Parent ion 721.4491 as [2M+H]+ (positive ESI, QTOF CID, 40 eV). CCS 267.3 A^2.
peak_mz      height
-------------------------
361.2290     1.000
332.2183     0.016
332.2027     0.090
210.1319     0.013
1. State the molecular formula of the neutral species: C21H29FN2O2
2. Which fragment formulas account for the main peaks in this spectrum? 361.2290 C21H30FN2O2+
